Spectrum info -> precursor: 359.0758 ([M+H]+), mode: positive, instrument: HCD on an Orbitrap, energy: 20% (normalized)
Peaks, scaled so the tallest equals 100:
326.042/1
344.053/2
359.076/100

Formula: C18H14O8
Class: Phenylpropanoids and polyketides > Isoflavonoids
Smiles: COc1cc(-c2coc3cc4c(c(O)c3c2=O)OCO4)cc(O)c1OC
Name: Dichotomitin
